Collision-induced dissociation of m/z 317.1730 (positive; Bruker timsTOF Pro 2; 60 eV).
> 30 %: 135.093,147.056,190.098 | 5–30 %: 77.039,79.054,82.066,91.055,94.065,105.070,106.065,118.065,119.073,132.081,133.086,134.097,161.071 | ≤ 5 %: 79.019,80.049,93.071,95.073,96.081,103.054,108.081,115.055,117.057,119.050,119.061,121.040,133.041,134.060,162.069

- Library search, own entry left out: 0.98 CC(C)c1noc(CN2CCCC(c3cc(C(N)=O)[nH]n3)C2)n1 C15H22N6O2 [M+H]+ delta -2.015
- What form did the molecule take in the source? [M+H]+
- Which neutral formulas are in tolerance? C15H20N6O2 (+3.0 ppm), C17H26F2OS (-4.8 ppm), C12H24N6O2S (-7.7 ppm); 34 CHNOPSFCl formulas within 10 ppm
- Which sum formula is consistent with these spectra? C15H20N6O2
- For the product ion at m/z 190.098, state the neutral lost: C5H9N3O
- What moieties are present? amide, tertiary amine, piperidine, pyrazole
- Suggested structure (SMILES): NC(=O)c1cc(C2CCCN(Cc3nc(C4CC4)no3)C2)n[nH]1
